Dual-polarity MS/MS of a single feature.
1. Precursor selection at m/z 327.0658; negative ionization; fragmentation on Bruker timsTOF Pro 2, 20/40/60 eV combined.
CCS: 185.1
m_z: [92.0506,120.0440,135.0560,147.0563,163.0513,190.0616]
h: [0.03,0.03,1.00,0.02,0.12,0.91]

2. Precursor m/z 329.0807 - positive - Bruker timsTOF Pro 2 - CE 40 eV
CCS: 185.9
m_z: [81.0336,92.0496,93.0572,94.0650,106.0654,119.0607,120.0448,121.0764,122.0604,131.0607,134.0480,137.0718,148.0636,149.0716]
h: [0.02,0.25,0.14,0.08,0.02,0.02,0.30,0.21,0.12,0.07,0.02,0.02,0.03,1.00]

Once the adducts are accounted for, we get 328.0731 from 327.0658 as [M-H]-, 328.0734 from 329.0807 as [M+H]+.
{"formula": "C16H13ClN4O2", "fragments": "from the [M-H]- precursor, 135.0560 C7H7N2O-", "smiles": "n1oc(CNC(=O)c2ccc(C)nc2)nc1-c1cccc(Cl)c1"}
